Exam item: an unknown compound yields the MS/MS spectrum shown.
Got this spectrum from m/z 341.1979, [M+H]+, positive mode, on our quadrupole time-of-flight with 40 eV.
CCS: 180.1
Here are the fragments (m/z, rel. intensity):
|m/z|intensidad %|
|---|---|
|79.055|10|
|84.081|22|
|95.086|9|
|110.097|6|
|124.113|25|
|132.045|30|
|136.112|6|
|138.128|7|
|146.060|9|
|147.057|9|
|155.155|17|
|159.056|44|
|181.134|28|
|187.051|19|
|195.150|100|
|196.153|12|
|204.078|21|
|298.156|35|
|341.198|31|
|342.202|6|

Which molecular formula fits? C19H24N4O2
What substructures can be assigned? amide; tertiary amine; benzene ring; pyrrolidine
Annotation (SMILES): CN1CCCC1C1CCCN1C(=O)Cn1ncc(=O)c2ccccc21
